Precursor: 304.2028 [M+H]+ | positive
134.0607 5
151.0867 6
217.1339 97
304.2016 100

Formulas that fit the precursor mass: C15H30NO3P (-2.7 ppm), C17H25N3O2 (+2.8 ppm), C12H26ClN7 (+5.6 ppm), C10H22FN9O (+7.9 ppm), C14H29N3O2S (-8.3 ppm); 11 CHNOPSFCl formulas within 10 ppm. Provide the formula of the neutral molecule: C17H25N3O2. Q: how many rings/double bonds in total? 7. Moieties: amide; alcohol; tertiary amine; pyridine; pyrrolidine. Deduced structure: CCc1cncc(C(=O)NC2CCCC2N2CCC(O)C2)c1. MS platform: Bruker timsTOF Pro 2. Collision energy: 20 eV. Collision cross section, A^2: 178.9.
